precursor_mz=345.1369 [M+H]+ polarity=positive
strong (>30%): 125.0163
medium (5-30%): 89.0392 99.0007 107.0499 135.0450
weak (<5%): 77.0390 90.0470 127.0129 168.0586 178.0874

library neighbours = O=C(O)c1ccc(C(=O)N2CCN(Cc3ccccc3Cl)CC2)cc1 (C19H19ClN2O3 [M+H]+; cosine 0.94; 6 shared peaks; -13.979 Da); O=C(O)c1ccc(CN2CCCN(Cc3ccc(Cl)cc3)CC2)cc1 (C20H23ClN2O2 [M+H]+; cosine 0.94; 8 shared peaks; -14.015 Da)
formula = C19H21ClN2O2
fragments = 135.0450 C8H7O2+; 125.0163 C7H6Cl+; 89.0392 C7H5+
smiles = c1cc(CN2CCN(Cc3ccc(Cl)cc3)CC2)ccc1C(=O)O
name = 4-({4-[(4-chlorophenyl)methyl]piperazin-1-yl}methyl)benzoic acid
instrument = Bruker timsTOF Pro 2
collision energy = 60 eV
ccs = 192.3
